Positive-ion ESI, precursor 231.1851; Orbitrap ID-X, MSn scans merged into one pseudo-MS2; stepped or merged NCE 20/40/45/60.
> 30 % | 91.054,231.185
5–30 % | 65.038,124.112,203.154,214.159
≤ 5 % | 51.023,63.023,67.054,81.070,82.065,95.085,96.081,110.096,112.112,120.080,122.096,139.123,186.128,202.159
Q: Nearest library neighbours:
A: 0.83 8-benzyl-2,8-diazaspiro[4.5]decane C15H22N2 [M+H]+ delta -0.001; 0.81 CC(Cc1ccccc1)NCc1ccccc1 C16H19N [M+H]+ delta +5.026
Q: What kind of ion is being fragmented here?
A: [M+H]+
Q: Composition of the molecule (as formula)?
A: C15H22N2
Q: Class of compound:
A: Organoheterocyclic compounds > Piperidines > Benzylpiperidines
Q: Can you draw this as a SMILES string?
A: c1ccc(CN2CCCCC23CCNC3)cc1
